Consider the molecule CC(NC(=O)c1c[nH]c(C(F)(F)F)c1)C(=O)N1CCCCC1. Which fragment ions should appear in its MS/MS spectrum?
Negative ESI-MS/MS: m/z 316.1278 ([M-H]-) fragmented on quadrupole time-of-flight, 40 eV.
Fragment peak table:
strong (>30%): 134.023 203.044
medium (5-30%): 133.015 161.009 231.039 211.032 114.017 183.037
weak (<5%): 316.128 160.038 191.027 187.047
